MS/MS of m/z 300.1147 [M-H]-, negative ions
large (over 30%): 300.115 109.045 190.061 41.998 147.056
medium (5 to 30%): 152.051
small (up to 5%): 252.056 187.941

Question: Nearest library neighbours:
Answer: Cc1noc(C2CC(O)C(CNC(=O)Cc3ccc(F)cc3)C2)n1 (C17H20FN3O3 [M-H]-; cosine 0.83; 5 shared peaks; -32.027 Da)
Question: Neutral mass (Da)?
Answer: 301.1227
Question: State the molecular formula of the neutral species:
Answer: C16H16FN3O2
Question: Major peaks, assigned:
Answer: 190.061 C9H8N3O2-, 109.045 C7H6F-, 41.998 CNO-
Question: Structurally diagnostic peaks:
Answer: 41.998 = cyanate
Question: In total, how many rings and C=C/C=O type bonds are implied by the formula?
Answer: 10
Question: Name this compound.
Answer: 2-(3-fluorophenyl)-N-(3-oxo-2,3,5,6,7,8-hexahydrocinnolin-6-yl)acetamide
Question: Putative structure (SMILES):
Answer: O=C(Cc1cccc(F)c1)NC1CCc2n[nH]c(=O)cc2C1
Question: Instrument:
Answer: Orbitrap ID-X
Question: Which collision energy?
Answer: NCE 20
